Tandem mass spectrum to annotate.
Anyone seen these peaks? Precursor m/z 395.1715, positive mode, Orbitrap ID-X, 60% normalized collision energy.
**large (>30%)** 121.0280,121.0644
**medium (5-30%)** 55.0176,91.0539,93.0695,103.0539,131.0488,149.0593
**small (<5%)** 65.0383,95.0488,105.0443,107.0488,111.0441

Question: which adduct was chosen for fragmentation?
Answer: [M+H]+
Question: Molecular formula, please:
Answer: C21H22N4O4
Question: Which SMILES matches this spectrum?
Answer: CCOc1ccccc1C(=O)N1CCC(n2c(=O)[nH]c3ncccc3c2=O)CC1
Question: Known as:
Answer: 3-(1-(2-ethoxybenzoyl)piperidin-4-yl)pyrido[2,3-d]pyrimidine-2,4(1H,3H)-dione
